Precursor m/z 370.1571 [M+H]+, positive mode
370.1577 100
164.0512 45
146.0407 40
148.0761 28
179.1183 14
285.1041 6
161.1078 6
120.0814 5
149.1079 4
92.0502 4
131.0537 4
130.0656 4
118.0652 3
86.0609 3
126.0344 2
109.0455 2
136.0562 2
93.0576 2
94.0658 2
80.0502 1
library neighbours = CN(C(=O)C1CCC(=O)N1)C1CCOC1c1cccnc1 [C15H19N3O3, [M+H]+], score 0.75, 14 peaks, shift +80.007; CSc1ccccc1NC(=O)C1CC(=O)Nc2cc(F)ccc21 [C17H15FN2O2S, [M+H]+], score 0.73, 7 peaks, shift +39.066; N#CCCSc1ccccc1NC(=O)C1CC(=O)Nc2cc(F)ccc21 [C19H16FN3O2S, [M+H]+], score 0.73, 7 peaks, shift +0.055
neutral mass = 369.1489
candidate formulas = C20H20FN3O3 (+2.6 ppm), C15H18F3N7O (-7.2 ppm), C10H24FN9OS2 (-8.4 ppm); 76 CHNOPSFCl formulas within 10 ppm
formula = C20H20FN3O3
fragments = 164.0512 C9H7FNO+; 148.0761 C9H10NO+; 146.0407 C9H5FN+
diagnostic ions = 109.0455 = fluorobenzyl
rdbe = 12
smiles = c1cc2c(cc1F)NC(=O)CC2C(=O)N(C)C1CCOC1c1cccnc1
instrument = Bruker timsTOF Pro 2
collision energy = stepped 20/40/60 eV
ccs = 181.1
